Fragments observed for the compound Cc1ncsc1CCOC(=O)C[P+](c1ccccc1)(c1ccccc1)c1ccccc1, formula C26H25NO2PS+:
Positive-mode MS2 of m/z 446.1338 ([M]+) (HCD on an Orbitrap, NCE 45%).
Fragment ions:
99.026:2 126.037:19[C6H8NS+] 262.091:7 275.099:4[C19H16P+] 277.115:3[C19H18P+] 303.094:4[C20H16OP+] 321.104:100[C20H18O2P+]
